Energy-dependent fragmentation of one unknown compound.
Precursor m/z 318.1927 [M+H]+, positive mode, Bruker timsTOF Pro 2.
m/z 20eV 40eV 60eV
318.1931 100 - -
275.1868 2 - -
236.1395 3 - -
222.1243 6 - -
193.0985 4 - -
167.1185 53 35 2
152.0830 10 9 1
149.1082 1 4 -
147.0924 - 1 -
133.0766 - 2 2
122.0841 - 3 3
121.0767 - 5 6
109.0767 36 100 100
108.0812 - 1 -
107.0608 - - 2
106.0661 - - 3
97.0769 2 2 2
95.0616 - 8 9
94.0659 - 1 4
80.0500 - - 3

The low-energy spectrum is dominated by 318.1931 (C16H24N5O2+), the high-energy spectrum by 109.0767 (C6H9N2+).
1. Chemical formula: C16H23N5O2
2. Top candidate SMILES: Cc1cc(CNC(=O)C2CCCOC2c2ccnn2C)n(C)n1
